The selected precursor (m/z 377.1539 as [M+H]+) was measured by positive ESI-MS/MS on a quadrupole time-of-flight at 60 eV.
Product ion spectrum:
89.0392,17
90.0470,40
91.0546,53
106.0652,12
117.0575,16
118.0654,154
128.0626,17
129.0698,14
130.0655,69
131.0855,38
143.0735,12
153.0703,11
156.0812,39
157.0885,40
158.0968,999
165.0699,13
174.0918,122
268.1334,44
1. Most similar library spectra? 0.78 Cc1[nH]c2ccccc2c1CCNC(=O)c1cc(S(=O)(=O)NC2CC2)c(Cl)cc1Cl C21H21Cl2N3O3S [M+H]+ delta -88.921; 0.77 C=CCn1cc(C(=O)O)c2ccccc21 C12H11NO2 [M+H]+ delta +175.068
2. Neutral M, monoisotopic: 376.1457
3. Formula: C19H24N2O4S
4. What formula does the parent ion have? C19H25N2O4S+
5. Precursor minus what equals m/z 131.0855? C9H14N2O4S
6. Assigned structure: CN(C)Cc1ccc(S(=O)(=O)N2CC(O)C(Oc3ccccc3)C2)cc1
